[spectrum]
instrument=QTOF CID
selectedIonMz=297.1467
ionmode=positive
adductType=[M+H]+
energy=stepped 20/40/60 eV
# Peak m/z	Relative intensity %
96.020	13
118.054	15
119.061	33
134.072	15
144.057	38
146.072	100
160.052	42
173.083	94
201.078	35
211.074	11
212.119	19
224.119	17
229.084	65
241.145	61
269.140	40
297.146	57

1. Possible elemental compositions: C17H19F3O (+2.1 ppm), C15H16N6O (+2.9 ppm), C14H26ClFOS (+5.8 ppm), C10H22FN4O3P (-6.5 ppm), C12H22F2N2O2S (+8.2 ppm); 31 CHNOPSFCl formulas within 10 ppm
2. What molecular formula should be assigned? C15H16N6O
3. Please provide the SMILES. O=C(Nc1nc2ccccc2n1C1CCCC1)c1c[nH]nn1
